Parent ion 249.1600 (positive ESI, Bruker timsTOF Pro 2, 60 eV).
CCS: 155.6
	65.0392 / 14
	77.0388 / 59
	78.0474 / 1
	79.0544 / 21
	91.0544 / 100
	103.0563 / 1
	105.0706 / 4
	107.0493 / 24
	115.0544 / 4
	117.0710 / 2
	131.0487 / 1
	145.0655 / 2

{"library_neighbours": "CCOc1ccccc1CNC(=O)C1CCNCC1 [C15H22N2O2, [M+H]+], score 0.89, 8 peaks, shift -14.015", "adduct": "[M+H]+", "neutral_mass": "248.1525", "formula": "C14H20N2O2", "precursor_ion": "C14H21N2O2+", "name": "1-[(2-ethoxyphenyl)methyl]-3-(2-methylprop-2-en-1-yl)urea", "smiles": "N(CC(=C)C)C(=O)NCc1ccccc1OCC"}
